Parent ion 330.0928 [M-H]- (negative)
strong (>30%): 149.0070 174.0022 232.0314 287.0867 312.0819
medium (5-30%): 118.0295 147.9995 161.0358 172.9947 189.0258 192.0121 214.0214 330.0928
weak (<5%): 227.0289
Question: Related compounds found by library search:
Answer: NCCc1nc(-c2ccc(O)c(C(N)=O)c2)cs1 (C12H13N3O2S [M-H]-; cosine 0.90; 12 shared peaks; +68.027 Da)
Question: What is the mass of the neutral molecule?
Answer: 331.0991
Question: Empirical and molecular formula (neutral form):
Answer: C16H17N3O3S
Question: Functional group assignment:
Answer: amide; lactam; phenol; benzene ring; thiazole
Question: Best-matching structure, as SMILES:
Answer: NC(=O)c1cc(-c2csc(CCN3CCCC3=O)n2)ccc1O
Question: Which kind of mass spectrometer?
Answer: Bruker timsTOF Pro 2
Question: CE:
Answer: 40 eV
Question: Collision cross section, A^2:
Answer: 180.7
